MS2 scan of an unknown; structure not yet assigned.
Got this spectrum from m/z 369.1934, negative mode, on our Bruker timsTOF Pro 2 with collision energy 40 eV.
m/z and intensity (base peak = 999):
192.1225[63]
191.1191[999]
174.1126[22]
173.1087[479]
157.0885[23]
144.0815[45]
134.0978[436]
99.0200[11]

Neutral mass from [M-H]-: 369.1934 + 1.0073 = 370.2007 Da.
55 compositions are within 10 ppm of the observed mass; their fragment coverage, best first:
C20H26N4O3 +0.5 ppm, 100%
C10H24F2N10O3 +1.6 ppm, 100%
C17H27FN4O4 -2.6 ppm, 100%
C14H27N8O2P +3.3 ppm, 100%
C18H31N2O4P -4.0 ppm, 100%
Parsimony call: C20H26N4O3 (+0.5 ppm, RDBE 10) beats C10H24F2N10O3, which covers the fragments equally but needs more heteroatom kinds.
Can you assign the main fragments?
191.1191 C11H15N2O-, loss of C9H10N2O2
173.1087 C11H13N2-, loss of C9H12N2O3
144.0815 C10H10N-, loss of C10H15N3O3
134.0978 C9H12N-, loss of C11H13N3O3
Structure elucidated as CCOc1ncccc1CNC(=O)NCC(=O)Nc1c(C)cc(C)cc1C; its formula is C20H26N4O3.
